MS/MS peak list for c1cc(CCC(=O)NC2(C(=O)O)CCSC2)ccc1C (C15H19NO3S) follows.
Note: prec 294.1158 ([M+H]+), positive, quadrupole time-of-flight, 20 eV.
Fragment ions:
strong (>30%): 119.086 [C9H11+] 148.043 [C5H10NO2S+]
medium (5-30%): 102.038 [C4H8NS+] 105.071 [C8H9+] 131.017 [C5H7O2S+]
weak (<5%): 147.081 [C10H11O+] 248.112 [C14H18NOS+] 294.116 [C15H20NO3S+]
